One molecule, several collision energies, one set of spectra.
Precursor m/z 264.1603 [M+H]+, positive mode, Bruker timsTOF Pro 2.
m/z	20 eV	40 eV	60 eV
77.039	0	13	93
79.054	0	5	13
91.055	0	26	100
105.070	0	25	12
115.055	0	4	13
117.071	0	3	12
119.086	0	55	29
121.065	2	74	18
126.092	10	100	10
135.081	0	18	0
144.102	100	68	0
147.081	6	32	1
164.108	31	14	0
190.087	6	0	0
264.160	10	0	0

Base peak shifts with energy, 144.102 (C7H14NO2+) first, then 91.055 (C7H7+) at the top of the ramp.
{"fragments": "164.108 C10H14NO+, 147.081 C10H11O+, 144.102 C7H14NO2+, 135.081 C9H11O+, 126.092 C7H12NO+, 121.065 C8H9O+, 119.086 C9H11+, 117.071 C9H9+", "formula": "C15H21NO3", "name": "(2S)-2-hydroxy-3-methyl-1-(7-methyl-2,3,4,5-tetrahydro-1,4-benzoxazepin-4-yl)butan-1-one", "smiles": "Cc1ccc2c(c1)CN(C(=O)C(O)C(C)C)CCO2"}
